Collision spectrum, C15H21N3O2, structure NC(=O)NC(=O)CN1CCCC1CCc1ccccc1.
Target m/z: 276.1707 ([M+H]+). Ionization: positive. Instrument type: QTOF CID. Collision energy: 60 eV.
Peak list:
peak,Product m/z,rel. int.
1,91.0546,100
2,84.0808,69
3,115.0547,26
4,117.0700,22
5,82.0650,9
6,128.0619,7
Ion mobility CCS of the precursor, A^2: 162.6
